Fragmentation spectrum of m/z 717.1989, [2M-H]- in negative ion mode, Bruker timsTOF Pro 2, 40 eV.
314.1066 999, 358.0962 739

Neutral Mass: 359.1037
Formula: C18H18ClN3O3
Fragments: 358.0962 C18H17ClN3O3-; 314.1066 C17H17ClN3O-
Groups: carboxylic acid, amide, benzene ring, aryl chloride
Smiles: O=C(O)c1cnc(C(=O)N(Cc2ccccc2Cl)C2CCCC2)cn1
